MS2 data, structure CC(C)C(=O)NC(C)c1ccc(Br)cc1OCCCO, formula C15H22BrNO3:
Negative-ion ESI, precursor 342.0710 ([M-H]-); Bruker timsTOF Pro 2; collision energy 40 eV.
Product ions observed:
|Peak m/z|Relative|Annotation|
|:---|:---|:---|
|196.961|100|C8H6BrO-|
|78.920|33|Br-|
|86.061|30|C4H8NO-|
|284.029|17|C12H15BrNO2-|
|170.944|4|C6H4BrO-|
CCS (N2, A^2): 172.6
